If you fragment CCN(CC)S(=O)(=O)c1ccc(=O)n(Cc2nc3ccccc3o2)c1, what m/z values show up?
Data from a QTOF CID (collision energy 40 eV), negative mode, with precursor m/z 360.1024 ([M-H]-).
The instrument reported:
Peak m/z, abundance, assignment
64.970, 100, HO2S-
118.029, 68, C7H4NO-
224.059, 50, C13H8N2O2-
95.013, 47, 
63.962, 32, O2S-
136.042, 29, C4H10NO2S-
94.032, 21, C2H8NOS-
143.988, 15, 
216.069, 14, 
109.017, 12, 
119.026, 11, 
189.108, 8, 
CCS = 180.5
